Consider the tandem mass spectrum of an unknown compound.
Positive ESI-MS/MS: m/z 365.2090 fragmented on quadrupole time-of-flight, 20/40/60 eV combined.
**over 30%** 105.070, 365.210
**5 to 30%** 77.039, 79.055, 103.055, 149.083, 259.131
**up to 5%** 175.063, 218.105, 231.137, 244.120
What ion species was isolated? [M+H]+
Formula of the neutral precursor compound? C20H24N6O
Tentative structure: Cc1cccc(CN2CCN(C(=O)c3nc4nc(C)cc(C)n4n3)CC2)c1
